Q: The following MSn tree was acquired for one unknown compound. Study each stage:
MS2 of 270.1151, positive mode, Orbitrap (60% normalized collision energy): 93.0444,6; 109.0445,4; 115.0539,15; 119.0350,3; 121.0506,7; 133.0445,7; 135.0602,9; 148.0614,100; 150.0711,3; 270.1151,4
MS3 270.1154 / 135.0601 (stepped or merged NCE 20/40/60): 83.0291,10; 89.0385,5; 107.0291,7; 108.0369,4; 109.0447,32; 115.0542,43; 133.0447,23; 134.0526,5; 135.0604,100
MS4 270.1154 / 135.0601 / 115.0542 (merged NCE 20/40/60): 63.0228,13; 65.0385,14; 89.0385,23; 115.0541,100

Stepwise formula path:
C14H13FN5+, minus C5H5N5 gives C9H8F+, minus FH gives C9H7+
Question: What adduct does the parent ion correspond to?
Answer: [M+H]+
Question: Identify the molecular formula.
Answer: C14H12FN5
Question: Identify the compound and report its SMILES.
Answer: Fc1cccc2c1CN(c1ncnc3[nH]ncc13)CC2
